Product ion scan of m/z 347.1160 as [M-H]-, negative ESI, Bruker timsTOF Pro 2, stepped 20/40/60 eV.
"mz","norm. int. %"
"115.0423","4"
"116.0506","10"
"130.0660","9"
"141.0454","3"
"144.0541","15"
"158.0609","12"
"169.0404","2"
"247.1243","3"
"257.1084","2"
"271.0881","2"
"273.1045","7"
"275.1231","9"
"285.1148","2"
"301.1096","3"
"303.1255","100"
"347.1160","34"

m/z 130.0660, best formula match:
C9H8N-
Mass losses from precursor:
CO2 (carbon dioxide) to 303.1255
Determine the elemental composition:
C19H16N4O3
Note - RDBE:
14
Give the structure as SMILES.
O=C(O)C1Cc2ccccc2CN1C(=O)c1ccc(-n2ccnn2)cc1
